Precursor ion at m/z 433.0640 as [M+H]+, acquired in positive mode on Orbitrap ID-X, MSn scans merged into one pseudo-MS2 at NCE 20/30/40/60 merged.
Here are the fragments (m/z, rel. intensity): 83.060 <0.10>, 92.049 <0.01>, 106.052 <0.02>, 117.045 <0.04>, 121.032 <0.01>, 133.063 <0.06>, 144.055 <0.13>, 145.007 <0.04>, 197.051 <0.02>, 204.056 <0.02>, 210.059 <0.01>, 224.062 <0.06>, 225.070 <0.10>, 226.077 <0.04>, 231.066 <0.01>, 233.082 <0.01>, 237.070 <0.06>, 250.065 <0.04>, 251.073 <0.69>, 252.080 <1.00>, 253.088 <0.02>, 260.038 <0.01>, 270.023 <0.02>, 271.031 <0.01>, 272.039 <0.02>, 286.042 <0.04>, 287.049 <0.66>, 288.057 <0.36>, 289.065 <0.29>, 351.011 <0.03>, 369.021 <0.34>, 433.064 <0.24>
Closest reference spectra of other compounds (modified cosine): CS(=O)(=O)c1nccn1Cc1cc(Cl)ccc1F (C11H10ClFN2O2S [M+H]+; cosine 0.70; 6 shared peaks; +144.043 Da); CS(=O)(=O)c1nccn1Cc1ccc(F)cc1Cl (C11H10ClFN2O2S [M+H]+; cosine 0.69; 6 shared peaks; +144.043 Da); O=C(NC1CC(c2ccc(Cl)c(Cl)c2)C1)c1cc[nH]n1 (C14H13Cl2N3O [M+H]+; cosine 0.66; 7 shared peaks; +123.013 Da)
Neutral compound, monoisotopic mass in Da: 432.0572
Give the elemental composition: C18H14ClFN6O2S
Fragment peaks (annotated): 289.065 C14H11ClFN4+, 287.049 C14H9ClFN4+, 251.073 C14H8FN4+
Write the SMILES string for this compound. c12ccccc1nc(NS(=O)(=O)c1cnn(C)c1)c(Nc1ccc(F)c(Cl)c1)n2
